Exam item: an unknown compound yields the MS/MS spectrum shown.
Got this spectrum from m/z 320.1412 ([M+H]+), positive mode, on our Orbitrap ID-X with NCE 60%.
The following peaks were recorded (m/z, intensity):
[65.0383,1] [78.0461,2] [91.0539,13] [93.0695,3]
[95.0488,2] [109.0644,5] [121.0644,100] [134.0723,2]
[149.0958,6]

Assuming [M+H]+, what neutral mass results? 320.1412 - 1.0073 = 319.1339 Da.
Accurate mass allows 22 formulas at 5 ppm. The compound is C18H22ClNO2 (+0.1 ppm, 8 rings plus double bonds).
Annotated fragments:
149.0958 C10H13O+, loss of C8H10ClNO
121.0644 C8H9O+, loss of C10H14ClNO
109.0644 C7H9O+, loss of C11H14ClNO
91.0539 C7H7+, loss of C11H16ClNO2; benzyl/tropylium
The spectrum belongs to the C18H22ClNO2 compound c1(OC)ccc(C(CC)NCC(O)c2ccc(Cl)cc2)cc1.
